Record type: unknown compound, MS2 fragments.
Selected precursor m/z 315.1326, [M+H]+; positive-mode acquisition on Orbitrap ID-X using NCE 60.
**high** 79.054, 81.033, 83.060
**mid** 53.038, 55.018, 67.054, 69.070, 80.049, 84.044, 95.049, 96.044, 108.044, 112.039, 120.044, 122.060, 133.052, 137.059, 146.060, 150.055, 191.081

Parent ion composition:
C17H19N2O4+
What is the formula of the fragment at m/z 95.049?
C6H7O+
What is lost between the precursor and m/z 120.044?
C10H13NO3
Formula:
C17H18N2O4
Double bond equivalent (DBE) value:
10
Annotated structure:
c1ccc2c(c1)OCC(Cc1noc(C3CC4CCC3O4)n1)O2
